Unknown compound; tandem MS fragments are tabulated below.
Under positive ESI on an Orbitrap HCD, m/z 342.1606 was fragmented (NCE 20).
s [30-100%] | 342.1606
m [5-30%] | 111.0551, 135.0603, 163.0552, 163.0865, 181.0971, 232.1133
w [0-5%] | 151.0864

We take [M+H]+, so the intact neutral weighs 342.1606 - 1.0073 = 341.1533 Da.
We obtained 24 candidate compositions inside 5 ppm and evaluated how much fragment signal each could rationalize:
C14H21ClFN7 +0.7 ppm, 73%
C9H18F3N9O2 -0.7 ppm, 69%
C19H20FN3O2 -1.9 ppm, 100%
C12H17F2N9O +2.7 ppm, 81%
C14H23N5O3S +3.4 ppm, 73%
Highest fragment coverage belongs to C19H20FN3O2, which deviates by -1.9 ppm and has RDBE 11.
Peak-by-peak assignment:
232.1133 C14H15FNO+, loss of C5H6N2O
163.0865 C9H11N2O+, loss of C10H10FNO
163.0552 C10H8FO+, loss of C9H13N3O
151.0864 C8H11N2O+, loss of C11H10FNO
135.0603 C9H8F+, loss of C10H13N3O2
111.0551 C5H7N2O+, loss of C14H14FNO
Explained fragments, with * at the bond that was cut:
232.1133 *CC1CN(C(=O)C2(c3ccc(F)cc3)CC2)C1
163.0865 *CC(C*)Cn1nc(C)ccc1=O
163.0552 *C(=O)C1(c2ccc(F)cc2)CC1
135.0603 *C1(c2ccc(F)cc2)CC1
Structure: Cc1ccc(=O)n(CC2CN(C(=O)C3(c4ccc(F)cc4)CC3)C2)n1 (C19H20FN3O2).
